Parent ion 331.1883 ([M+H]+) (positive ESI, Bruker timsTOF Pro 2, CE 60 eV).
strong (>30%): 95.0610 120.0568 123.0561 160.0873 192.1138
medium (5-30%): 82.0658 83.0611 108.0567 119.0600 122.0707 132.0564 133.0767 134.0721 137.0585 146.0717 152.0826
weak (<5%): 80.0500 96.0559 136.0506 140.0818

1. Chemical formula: C16H22N6O2
2. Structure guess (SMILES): COC1CC(CNC(=O)Cn2ccnc2C)N(c2ccncn2)C1
